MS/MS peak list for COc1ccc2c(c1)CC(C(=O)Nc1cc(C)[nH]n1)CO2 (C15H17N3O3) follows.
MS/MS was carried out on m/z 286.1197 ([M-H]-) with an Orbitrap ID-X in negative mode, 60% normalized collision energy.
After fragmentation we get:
175.0401 (15)
162.0323 (100)
161.0245 (52)
160.0167 (4)
148.0530 (77)
147.0452 (5)
146.0373 (5)
145.0296 (15)
134.0373 (54)
133.0295 (6)
122.0360 (6)
108.0567 (15)
106.0411 (3)
96.0566 (45)
81.0456 (3)
41.0030 (15)
